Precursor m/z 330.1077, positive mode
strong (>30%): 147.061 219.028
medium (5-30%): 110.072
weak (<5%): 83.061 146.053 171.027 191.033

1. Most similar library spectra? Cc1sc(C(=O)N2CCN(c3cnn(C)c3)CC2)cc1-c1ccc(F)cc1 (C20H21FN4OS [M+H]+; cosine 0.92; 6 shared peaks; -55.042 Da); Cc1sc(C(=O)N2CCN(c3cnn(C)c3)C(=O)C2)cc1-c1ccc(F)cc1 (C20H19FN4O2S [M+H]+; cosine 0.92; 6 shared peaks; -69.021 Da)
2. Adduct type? [M+H]+
3. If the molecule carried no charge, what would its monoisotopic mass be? 329.0998
4. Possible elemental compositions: C19H20ClNS (-0.2 ppm), C17H16FN3OS (+1.9 ppm), C9H20N3O8P (+4.9 ppm), C10H13F2N9S (+6.5 ppm), C11H21ClFN3O3S (+8.5 ppm); 60 CHNOPSFCl formulas within 10 ppm
5. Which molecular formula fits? C17H16FN3OS
6. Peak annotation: 219.028 C12H8FOS+; 191.033 C11H8FS+; 110.072 C5H8N3+
7. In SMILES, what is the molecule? Cc1cc(C(=O)N(C)c2cnn(C)c2)sc1-c1ccc(F)cc1
8. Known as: 5-(4-fluorophenyl)-N,4-dimethyl-N-(1-methyl-1H-pyrazol-4-yl)thiophene-2-carboxamide
9. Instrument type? Bruker timsTOF Pro 2
10. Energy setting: 40 eV
11. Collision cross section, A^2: 177.6
